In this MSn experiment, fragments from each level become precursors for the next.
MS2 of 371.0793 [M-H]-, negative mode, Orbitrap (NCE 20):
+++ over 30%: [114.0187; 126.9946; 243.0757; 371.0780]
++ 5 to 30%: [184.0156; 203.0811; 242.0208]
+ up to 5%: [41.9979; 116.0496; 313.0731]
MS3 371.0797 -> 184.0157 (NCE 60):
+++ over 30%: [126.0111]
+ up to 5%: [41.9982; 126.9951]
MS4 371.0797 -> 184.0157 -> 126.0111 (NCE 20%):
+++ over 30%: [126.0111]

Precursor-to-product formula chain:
C19H16ClN2O4- -(C11H9NO2)-> C8H7ClNO2- -(C2H2O2)-> C6H5ClN-
formula	C19H17ClN2O4
class	Amino acids, peptides, and analogues
smiles	O=C(COc1ccc(Cl)cc1)NC(Cc1c[nH]c2ccccc12)C(=O)O
